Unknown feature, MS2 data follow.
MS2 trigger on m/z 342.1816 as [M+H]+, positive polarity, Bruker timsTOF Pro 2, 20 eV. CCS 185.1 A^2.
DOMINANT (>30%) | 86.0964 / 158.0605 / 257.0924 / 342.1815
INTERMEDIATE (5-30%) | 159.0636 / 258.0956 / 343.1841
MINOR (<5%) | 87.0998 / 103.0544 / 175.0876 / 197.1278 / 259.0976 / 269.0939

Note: [M+H]+ assumed; M = 342.1816 - 1.0073 = 341.1743 Da.
How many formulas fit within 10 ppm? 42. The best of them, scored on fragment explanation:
C19H23N3O3 +1.1 ppm, 84%
C9H21F2N9O3 +2.3 ppm, 82%
C13H24N7O2P +4.1 ppm, 83%
C12H20FN9O2 +5.6 ppm, 83%
Coverage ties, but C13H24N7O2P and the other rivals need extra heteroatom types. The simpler C19H23N3O3 is right (+1.1 ppm; RDBE 10).
Peak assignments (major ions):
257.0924 C14H13N2O3+, loss of C5H11N
175.0876 C10H11N2O+, loss of C9H13NO2
158.0605 C10H8NO+, loss of C9H16N2O2
86.0964 C5H12N+, loss of C14H12N2O3
For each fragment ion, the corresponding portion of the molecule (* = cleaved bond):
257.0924 *C(=O)CC(*)C(=O)NCc1ncc(-c2ccccc2)o1
175.0876 *NCc1ncc(-c2ccccc2)o1
158.0605 *Cc1ncc(-c2ccccc2)o1
86.0964 *CN(*)CC(C)C
The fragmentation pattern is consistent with CC(C)CN1CC(C(=O)NCc2ncc(-c3ccccc3)o2)CC1=O, formula C19H23N3O3.
Spatial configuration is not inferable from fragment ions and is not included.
